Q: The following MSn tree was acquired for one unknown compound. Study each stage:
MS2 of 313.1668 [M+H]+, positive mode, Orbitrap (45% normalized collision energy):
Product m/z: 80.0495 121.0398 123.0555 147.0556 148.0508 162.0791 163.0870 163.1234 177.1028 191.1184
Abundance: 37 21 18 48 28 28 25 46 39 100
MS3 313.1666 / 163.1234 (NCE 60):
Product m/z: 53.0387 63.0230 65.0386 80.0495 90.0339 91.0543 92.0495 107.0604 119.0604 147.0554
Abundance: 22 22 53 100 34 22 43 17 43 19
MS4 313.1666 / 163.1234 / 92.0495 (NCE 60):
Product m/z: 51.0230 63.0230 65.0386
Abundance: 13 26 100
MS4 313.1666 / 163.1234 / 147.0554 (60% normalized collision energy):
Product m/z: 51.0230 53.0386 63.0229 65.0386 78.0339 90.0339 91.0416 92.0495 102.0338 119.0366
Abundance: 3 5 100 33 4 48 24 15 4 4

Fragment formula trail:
C17H21N4O2+, minus C7H6N2O2 gives C10H15N2+, minus C4H9N gives C6H6N+
Molecular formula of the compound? C17H20N4O2. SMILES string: CCN(CC)c1ccc(C=NNC(=O)c2ccncc2)c(O)c1.
